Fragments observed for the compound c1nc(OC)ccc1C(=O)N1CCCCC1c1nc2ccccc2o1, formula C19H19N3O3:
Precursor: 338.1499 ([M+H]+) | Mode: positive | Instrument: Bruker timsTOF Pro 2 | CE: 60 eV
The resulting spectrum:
Peak|m/z|Relative intensity|label
1|79.0187|5|C5H3O+
2|80.0504|13|C5H6N+
3|81.0345|6|C5H5O+
4|93.0213|31|C5H3NO+
5|95.0134|61|
6|108.0449|59|C6H6NO+
7|109.0291|3|
8|136.0400|100|C7H6NO2+
Ion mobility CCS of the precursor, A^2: 181.6
